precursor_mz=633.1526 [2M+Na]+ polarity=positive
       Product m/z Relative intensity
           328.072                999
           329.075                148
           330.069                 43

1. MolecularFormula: C16H16ClNO3
2. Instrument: Bruker timsTOF Pro 2
3. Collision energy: 40 eV
4. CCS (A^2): 228.5
